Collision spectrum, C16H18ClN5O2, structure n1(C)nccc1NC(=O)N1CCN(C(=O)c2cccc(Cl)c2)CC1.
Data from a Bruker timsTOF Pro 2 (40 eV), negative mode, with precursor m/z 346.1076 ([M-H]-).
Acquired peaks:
- Big peaks: 111.000,223.065
- Mid-size peaks: 111.055,154.006
- Small peaks: 132.045,187.086
